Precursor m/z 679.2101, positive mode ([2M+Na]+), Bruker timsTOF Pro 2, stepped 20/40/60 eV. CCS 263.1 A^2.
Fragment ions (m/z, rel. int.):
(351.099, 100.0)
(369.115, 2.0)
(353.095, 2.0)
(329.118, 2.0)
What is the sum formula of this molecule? C17H17ClN4O.
